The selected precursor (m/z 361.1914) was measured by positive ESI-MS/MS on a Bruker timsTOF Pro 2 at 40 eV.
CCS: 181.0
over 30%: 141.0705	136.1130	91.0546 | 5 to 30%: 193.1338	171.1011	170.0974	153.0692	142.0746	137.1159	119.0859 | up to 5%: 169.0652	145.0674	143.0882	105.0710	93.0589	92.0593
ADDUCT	[M+H]+
FORMULA	C23H24N2O2
SMILES	O=C(CNC(=O)Cc1cccc2ccccc12)NCCCc1ccccc1
